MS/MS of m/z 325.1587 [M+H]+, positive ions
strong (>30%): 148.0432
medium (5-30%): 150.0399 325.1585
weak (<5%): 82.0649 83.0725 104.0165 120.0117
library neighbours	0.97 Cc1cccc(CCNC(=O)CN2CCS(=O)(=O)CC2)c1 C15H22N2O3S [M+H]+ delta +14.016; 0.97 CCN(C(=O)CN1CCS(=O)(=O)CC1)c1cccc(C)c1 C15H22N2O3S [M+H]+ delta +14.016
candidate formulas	C16H24N2O3S (+2.0 ppm), C11H19F3N6O2 (-2.3 ppm), C13H20N6O4 (-9.8 ppm); 40 CHNOPSFCl formulas within 10 ppm
formula	C16H24N2O3S
smiles	Cc1cccc(C(C)C)c1NC(=O)CN1CCS(=O)(=O)CC1
instrument	Bruker timsTOF Pro 2
collision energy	20/40/60 eV combined
ccs	181.7
